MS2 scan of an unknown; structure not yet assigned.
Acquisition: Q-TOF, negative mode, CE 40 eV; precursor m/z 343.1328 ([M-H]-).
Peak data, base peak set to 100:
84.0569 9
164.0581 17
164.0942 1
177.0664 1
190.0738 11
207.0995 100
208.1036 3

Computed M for [M-H]-: 343.1328 + 1.0073 = 344.1401
Formula: C16H17FN6O2, +1.1 ppm, RDBE 11 (one of 66 candidates at 10 ppm).
Going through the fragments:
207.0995 C8H11N6O-, loss of C8H5FO
190.0738 C8H8N5O-, loss of C8H8FNO
164.0581 C6H6N5O-, loss of C10H10FNO
Bond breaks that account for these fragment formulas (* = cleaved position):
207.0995 *NCCNc1nc2c(cnn2C)c(=O)[nH]1
190.0738 *CCNc1nc2c(cnn2C)c(=O)[nH]1
164.0581 *Nc1nc2c(cnn2C)c(=O)[nH]1
Result: 2-(4-fluorophenyl)-N-[2-({1-methyl-4-oxo-1H,4H,5H-pyrazolo[3,4-d]pyrimidin-6-yl}amino)ethyl]acetamide | C16H17FN6O2 | Cn1ncc2c(=O)[nH]c(NCCNC(=O)Cc3ccc(F)cc3)nc21
